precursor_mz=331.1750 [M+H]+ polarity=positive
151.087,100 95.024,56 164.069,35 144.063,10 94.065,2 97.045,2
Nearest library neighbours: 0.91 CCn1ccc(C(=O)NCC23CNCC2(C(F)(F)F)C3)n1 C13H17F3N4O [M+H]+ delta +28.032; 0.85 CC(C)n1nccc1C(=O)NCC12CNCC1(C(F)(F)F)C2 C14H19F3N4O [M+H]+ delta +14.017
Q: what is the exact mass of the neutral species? 330.1667
Candidate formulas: C12H22F4N4O2 (-0.5 ppm), C11H23N8O2P (-1.3 ppm), C15H21F3N4O (+3.0 ppm); 42 CHNOPSFCl formulas within 10 ppm
Top-ranked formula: C15H21F3N4O
Which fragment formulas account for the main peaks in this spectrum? 164.069 C7H9F3N+, 151.087 C8H11N2O+, 95.024 C4H3N2O+
Suggested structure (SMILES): CC(C)Cn1ccc(C(=O)NCC23CNCC2(C(F)(F)F)C3)n1
Instrument: Bruker timsTOF Pro 2
CE: 40 eV
Collision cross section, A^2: 176.3
